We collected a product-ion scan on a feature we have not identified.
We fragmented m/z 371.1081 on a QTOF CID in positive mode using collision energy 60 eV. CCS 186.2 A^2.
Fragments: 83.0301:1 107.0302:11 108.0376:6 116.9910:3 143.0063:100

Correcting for [M+H]+, the parent compound comes out at 371.1081 - 1.0073 = 370.1008 Da.
Of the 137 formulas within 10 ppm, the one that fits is C19H16ClFN4O (+3.1 ppm, RDBE 13).
Given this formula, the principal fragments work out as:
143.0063 C7H5ClF+, loss of C12H12N4O
108.0376 C7H5F+, loss of C12H12ClN4O
107.0302 C7H4F+, loss of C12H13ClN4O
Substructures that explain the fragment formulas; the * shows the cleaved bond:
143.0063 *Cc1ccc(F)cc1Cl
108.0376 *Cc1ccc(F)cc1*
107.0302 *Cc1ccc(F)cc1*
With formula C19H16ClFN4O, the structure that explains the spectrum is CCCc1nc2c3ccccc3n(Cc3ccc(F)cc3Cl)c(=O)n2n1.
